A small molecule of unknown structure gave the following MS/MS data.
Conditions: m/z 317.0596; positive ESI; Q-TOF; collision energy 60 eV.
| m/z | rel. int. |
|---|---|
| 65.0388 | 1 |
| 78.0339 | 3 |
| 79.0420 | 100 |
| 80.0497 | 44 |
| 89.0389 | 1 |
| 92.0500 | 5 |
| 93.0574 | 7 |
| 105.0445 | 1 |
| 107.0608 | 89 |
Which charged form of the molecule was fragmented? [M+H]+. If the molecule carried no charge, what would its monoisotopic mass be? 316.0518. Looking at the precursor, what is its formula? C15H13N2O4S+. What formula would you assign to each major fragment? 107.0608 C6H7N2+, 93.0574 C6H7N+, 92.0500 C6H6N+, 80.0497 C5H6N+, 79.0420 C5H5N+. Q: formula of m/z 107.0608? C6H7N2+. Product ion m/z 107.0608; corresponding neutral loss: C9H6O4S. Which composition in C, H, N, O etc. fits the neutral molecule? C15H12N2O4S. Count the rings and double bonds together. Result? 11. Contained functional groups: sulfonamide, benzene ring, pyridine. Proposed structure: O=c1ccc2cc(S(=O)(=O)NCc3cccnc3)ccc2o1.
